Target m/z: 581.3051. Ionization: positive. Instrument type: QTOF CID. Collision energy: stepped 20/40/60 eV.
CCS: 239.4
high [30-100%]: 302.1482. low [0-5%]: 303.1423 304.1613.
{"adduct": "[2M+Na]+", "formula": "C14H21N3O3"}
